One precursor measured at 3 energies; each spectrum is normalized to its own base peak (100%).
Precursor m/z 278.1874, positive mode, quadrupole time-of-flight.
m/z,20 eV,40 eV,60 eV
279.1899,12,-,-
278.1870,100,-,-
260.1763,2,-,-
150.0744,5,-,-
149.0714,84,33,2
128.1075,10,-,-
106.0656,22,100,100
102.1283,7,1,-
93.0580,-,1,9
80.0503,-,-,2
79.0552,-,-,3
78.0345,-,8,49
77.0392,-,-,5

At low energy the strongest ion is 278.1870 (C15H24N3O2+), but at high energy 106.0656 (C7H8N+) outgrows it.
{"adduct": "[M+H]+", "formula": "C15H23N3O2", "name": "N-butyl-N-ethyl-N'-[2-(pyridin-2-yl)ethyl]ethanediamide", "smiles": "CCN(CCCC)C(=O)C(=O)NCCc1ccccn1"}
